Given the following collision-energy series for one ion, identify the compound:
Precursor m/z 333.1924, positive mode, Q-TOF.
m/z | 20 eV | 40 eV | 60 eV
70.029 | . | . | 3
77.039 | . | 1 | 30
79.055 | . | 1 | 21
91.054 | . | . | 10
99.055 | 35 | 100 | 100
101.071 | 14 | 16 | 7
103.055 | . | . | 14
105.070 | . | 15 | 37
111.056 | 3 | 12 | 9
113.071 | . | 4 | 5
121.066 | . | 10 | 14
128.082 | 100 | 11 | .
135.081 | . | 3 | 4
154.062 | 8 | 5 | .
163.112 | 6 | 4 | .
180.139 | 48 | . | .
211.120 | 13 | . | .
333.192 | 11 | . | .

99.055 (C4H7N2O+) becomes the base peak at high energy, while 128.082 (C5H10N3O+) holds that role at low energy.
1. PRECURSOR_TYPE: [M+H]+
2. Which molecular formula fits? C17H24N4O3
3. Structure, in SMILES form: Cc1noc(CCNC(=O)NC(C)COc2c(C)cccc2C)n1
